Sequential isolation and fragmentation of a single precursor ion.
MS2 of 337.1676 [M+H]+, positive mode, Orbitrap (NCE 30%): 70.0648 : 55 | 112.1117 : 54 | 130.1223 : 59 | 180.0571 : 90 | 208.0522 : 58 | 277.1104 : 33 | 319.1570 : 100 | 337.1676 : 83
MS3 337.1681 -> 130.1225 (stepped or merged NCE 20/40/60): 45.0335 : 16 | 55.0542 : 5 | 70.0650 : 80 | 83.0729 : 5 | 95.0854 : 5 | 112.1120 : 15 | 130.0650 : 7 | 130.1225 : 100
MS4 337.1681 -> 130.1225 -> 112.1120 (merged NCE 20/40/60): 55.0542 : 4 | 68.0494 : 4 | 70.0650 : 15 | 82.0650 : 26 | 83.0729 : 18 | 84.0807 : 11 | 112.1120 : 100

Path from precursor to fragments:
C18H26ClN2O2+ -(C11H10ClNO)-> C7H16NO+ -(H2O)-> C7H14N+
- Deduce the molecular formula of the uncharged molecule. C18H25ClN2O2
- Assigned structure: CC(O)CC1CCCN1C(=O)C1CCN(c2ccccc2Cl)C1
